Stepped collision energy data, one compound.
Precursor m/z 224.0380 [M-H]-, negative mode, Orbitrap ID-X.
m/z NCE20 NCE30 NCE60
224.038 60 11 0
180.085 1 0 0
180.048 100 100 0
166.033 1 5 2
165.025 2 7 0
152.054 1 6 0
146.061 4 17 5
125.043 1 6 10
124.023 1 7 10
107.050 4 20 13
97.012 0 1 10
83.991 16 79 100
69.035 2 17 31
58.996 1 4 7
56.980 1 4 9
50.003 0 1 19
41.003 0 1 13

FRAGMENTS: 180.048 C9H10NOS-; 97.012 C5H5S-; 69.035 C4H5O-; 50.003 C3N-; 41.003 C2HO-
FORMULA: C10H11NO3S
SMILES: O=C(O)CN1C(=O)CCCc2sccc21
